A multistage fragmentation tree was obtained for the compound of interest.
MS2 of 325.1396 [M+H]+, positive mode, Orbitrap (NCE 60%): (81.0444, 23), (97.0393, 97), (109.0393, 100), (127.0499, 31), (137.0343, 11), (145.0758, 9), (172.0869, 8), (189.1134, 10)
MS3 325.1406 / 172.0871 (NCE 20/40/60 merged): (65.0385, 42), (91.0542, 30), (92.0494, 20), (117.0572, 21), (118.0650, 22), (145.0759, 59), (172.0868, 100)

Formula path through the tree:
C16H17N6O2+, minus C6H7N3O2 gives C10H10N3+
FORMULA: C16H16N6O2
SMILES: Cn1nccc1-c1cncc(CNC(=O)Cn2ncccc2=O)c1
